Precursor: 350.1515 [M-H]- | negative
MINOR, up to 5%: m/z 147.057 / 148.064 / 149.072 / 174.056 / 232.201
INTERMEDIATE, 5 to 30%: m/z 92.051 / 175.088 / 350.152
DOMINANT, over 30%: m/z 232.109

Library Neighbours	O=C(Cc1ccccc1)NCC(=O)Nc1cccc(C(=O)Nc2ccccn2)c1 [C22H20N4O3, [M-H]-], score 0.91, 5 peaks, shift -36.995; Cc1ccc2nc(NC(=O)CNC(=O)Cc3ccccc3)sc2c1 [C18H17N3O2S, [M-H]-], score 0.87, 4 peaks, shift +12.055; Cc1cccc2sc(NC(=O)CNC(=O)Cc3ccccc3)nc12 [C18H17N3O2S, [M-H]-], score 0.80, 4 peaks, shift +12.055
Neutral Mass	351.1583
Formula	C20H21N3O3
Precursor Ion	C20H20N3O3-
Smiles	O=C(Cc1ccccc1)NCC(=O)Nc1ccc(C(=O)NC2CC2)cc1
Instrument	Bruker timsTOF Pro 2
Collision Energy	stepped 20/40/60 eV
Ccs	200.0
